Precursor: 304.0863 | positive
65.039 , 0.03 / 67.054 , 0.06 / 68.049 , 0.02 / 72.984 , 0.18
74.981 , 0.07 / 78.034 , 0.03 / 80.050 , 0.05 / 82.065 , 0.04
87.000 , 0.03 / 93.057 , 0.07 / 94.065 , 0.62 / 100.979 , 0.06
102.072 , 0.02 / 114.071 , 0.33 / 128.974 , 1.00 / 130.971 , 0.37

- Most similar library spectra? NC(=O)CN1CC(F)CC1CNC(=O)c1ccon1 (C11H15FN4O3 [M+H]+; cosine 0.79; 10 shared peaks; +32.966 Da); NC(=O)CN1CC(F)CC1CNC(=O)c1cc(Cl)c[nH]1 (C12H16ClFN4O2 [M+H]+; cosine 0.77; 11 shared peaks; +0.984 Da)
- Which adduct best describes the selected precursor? [M+H]+
- Proposed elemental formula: C12H15ClFN3O3
- MS2 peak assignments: 128.974 C5H2ClO2+, 114.071 C6H9FN+, 94.065 C6H8N+
- What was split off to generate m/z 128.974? C7H14FN3O
- 2D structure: NC(=O)CN1CC(F)CC1CNC(=O)c1ccc(Cl)o1
- MS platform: Bruker timsTOF Pro 2
- Energy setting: 60 eV
- Collision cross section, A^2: 165.8
